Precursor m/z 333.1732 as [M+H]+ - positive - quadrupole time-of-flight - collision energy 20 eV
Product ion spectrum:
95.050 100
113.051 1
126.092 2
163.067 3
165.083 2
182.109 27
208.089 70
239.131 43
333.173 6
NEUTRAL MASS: 332.1649
FORMULA: C17H21FN4O2
SMILES: Cc1ccc(CN(C)C(=O)NC2CCN(c3ncccc3F)C2)o1
